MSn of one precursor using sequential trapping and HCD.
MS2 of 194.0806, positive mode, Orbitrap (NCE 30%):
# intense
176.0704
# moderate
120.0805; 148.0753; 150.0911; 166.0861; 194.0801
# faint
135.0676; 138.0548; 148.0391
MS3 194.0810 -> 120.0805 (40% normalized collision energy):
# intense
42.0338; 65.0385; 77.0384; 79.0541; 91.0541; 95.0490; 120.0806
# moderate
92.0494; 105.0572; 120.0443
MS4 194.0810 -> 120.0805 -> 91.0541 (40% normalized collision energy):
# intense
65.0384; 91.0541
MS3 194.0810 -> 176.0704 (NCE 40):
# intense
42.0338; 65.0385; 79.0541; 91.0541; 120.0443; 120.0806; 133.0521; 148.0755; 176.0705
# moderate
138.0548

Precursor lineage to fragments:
C10H12NO3+ -(C2H2O3)-> C8H10N+ -(CH3N)-> C7H7+
C10H12NO3+ -(H2O)-> C10H10NO2+
1. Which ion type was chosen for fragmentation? [M+H]+
2. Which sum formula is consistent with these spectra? C10H11NO3
3. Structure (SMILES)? CN1CCOc2c(C(=O)O)cccc21
